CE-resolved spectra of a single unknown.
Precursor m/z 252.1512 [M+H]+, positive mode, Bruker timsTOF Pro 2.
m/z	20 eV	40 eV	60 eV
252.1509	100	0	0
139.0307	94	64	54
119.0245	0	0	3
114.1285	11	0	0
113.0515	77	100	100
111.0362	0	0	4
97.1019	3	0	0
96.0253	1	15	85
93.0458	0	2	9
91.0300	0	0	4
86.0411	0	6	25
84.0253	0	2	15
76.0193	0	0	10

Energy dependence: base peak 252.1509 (C13H19FN3O+) at low CE -> 113.0515 (C5H6FN2+) at high CE.
Composition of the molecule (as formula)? C13H18FN3O
Molecule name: 1-cycloheptyl-3-(5-fluoropyridin-3-yl)urea
Enter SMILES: O=C(Nc1cncc(F)c1)NC1CCCCCC1
